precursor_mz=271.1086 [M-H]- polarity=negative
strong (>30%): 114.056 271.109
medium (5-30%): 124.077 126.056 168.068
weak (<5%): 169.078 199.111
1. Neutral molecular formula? C15H16N2O3
2. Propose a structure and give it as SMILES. O=C(O)C1CCN(Cc2cc(-c3ccccc3)no2)C1
3. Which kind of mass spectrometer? Bruker timsTOF Pro 2
4. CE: stepped 20/40/60 eV
5. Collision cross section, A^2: 168.2
